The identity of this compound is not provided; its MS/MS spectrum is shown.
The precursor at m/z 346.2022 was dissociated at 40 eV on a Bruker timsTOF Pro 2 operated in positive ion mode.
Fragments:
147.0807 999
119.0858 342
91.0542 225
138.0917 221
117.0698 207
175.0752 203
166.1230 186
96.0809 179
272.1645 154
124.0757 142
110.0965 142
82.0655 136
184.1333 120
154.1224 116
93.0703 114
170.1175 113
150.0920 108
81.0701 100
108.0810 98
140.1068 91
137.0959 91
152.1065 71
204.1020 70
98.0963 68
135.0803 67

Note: [M+H]+ assumed; M = 346.2022 - 1.0073 = 345.1949 Da.
28 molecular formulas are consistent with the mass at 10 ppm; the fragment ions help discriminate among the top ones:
C13H27N7O2S +0.7 ppm, 94%
C20H27NO4 +2.7 ppm, 100%
C18H24FN5O -4.5 ppm, 100%
Rather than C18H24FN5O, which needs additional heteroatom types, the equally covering C20H27NO4 is selected (+2.7 ppm, RDBE 8).
Top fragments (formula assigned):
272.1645 C17H22NO2+, loss of C3H6O2
175.0752 C11H11O2+, loss of C9H17NO2
166.1230 C10H16NO+, loss of C10H12O3
147.0807 C10H11O+, loss of C10H17NO3
138.0917 C8H12NO+, loss of C12H16O3
119.0858 C9H11+, loss of C11H17NO4
117.0698 C9H9+, loss of C11H19NO4
96.0809 C6H10N+, loss of C14H18O4
91.0542 C7H7+, loss of C13H21NO4; benzyl/tropylium
Cleaved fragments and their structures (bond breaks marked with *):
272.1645 *CC1(*)CCN(C(=O)COc2ccc3c(c2)CCC3)CC1
175.0752 *C(=O)COc1ccc2c(c1)CCC2
147.0807 *COc1ccc2c(c1)CCC2
119.0858 *c1ccc2c(c1)CCC2
Answer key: 2-(2,3-dihydro-1H-inden-5-yloxy)-1-{4-hydroxy-1-oxa-9-azaspiro[5.5]undecan-9-yl}ethan-1-one (C20H27NO4); SMILES O=C(COc1ccc2c(c1)CCC2)N1CCC2(CC1)CC(O)CCO2
